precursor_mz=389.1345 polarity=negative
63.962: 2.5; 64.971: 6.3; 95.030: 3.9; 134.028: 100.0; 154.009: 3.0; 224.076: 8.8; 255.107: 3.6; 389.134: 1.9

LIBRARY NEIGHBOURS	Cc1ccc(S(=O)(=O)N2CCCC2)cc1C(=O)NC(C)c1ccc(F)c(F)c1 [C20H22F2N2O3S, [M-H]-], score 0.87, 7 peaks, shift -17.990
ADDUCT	[M-H]-
FORMULA	C20H23FN2O3S
RDBE	10
NAME	N-[1-(4-fluorophenyl)ethyl]-2-methyl-5-(pyrrolidine-1-sulfonyl)benzamide
SMILES	Cc1ccc(S(=O)(=O)N2CCCC2)cc1C(=O)NC(C)c1ccc(F)cc1
INSTRUMENT	Bruker timsTOF Pro 2
COLLISION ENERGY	40 eV
CCS	191.8
